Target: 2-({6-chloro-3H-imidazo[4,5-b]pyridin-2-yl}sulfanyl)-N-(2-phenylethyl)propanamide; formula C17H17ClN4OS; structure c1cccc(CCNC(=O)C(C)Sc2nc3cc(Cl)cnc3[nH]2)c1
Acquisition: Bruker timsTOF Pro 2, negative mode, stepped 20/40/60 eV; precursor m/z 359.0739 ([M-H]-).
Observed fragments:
            m/z (Th)    RelativeIntensity
=========================================
             116.026                   43
             152.002                  287
             167.013                  419
             167.997                   32
             178.018                   30
             179.013                  115
             182.967                  372
             183.974                  901
             209.989                   98
             237.985                  160
             255.012                   31
             271.076                  403
             359.074                 1000
Collision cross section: 179.6
